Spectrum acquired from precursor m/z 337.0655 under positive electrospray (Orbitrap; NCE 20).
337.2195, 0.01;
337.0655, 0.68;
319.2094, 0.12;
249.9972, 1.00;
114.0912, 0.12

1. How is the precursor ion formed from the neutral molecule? [M+H]+
2. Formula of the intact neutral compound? C14H17BrN4O
3. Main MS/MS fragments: 249.9972 C10H9BrN3+, 114.0912 C6H12NO+
4. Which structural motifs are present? tertiary amine, benzene ring, morpholine, pyrimidine, aryl bromide
5. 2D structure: Brc1ccc2nc(NCCN3CCOCC3)ncc2c1
6. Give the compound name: 6-bromo-N-[2-(morpholin-4-yl)ethyl]quinazolin-2-amine
